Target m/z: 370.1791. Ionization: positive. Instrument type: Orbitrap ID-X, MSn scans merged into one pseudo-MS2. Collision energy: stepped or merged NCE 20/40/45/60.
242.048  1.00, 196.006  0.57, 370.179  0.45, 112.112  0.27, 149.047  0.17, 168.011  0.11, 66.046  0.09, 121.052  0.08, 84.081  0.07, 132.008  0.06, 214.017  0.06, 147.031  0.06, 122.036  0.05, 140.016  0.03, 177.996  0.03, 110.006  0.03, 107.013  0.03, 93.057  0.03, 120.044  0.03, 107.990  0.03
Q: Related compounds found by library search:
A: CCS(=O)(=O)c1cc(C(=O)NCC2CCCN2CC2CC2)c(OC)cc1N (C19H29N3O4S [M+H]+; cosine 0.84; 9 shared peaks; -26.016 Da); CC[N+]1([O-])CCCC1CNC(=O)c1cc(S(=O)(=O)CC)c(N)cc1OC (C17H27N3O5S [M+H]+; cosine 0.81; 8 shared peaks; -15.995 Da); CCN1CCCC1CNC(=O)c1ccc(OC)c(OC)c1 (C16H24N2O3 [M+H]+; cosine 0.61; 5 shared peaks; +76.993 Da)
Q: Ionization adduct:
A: [M+H]+
Q: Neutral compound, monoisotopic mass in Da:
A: 369.1722
Q: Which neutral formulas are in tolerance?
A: C16H29ClFNO5 (0.0 ppm), C17H27N3O4S (-1.1 ppm), C18H28NO5P (+3.6 ppm), C21H19N7 (+4.4 ppm), C17H24FN3O5 (+4.9 ppm); 33 CHNOPSFCl formulas within 5 ppm
Q: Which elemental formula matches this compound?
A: C17H27N3O4S
Q: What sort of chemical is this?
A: Benzenoids > Benzene and substituted derivatives > Benzoic acids and derivatives
Q: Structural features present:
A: amide; sulfone; methoxy; tertiary amine; aniline nitrogen; benzene ring; pyrrolidine
Q: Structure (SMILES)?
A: CCN1CCCC1CNC(=O)c1cc(S(=O)(=O)CC)c(N)cc1OC
Q: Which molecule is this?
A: amisulpride
